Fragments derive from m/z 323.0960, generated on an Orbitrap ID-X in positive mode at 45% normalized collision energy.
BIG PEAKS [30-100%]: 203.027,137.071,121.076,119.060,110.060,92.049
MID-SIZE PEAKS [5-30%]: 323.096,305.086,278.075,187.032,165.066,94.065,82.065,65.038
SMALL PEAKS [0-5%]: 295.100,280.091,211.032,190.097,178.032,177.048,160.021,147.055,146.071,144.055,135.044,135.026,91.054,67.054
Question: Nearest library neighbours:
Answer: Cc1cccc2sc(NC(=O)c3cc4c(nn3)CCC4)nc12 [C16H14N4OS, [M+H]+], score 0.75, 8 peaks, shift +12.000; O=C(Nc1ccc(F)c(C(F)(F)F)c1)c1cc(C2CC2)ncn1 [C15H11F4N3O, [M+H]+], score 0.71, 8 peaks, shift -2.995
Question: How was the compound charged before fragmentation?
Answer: [M+H]+
Question: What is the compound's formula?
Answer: C17H14N4OS
Question: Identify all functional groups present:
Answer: amide, benzene ring, thiazole, pyrimidine
Question: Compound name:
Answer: 6-Cyclopropyl-N-(4-phenyl-1,3-thiazol-2-yl)pyrimidine-4-carboxamide
Question: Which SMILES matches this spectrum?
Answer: O=C(Nc1nc(-c2ccccc2)cs1)c1cc(C2CC2)ncn1
